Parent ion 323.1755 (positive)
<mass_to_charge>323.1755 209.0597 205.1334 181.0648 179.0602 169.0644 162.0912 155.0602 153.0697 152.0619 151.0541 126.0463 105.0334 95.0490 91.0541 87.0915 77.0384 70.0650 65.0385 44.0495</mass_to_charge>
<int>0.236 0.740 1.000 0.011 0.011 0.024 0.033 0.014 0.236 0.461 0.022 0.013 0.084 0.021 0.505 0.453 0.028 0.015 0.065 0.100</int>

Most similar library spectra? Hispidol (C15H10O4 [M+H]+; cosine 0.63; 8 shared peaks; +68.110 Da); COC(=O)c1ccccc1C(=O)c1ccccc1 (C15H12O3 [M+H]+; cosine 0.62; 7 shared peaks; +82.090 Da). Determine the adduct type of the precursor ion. [M+H]+. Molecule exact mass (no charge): 322.1681. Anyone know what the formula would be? C20H22N2O2. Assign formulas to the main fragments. 205.1334 C12H17N2O+, 162.0912 C10H12NO+, 91.0541 C7H7+, 87.0915 C4H11N2+, 44.0495 C2H6N+. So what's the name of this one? 1,4-bis(phenylacetyl)piperazine. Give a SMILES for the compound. O=C(Cc1ccccc1)N1CCN(C(=O)Cc2ccccc2)CC1. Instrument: Orbitrap ID-X, MSn scans merged into one pseudo-MS2. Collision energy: NCE 20/30/40/60 merged.
